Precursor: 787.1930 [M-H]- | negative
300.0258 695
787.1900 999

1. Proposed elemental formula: C33H40O22
2. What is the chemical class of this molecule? Flavonoids / Flavonoid glycosides
3. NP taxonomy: Shikimates and Phenylpropanoids; Flavonoids
4. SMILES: O=c1c(OC2OC(CO)C(O)C(O)C2OC2OC(CO)C(O)C(O)C2OC2OC(CO)C(O)C(O)C2O)c(-c2ccc(O)c(O)c2)oc2cc(O)cc(O)c12
5. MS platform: Orbitrap ID-X
6. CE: 20% (normalized)
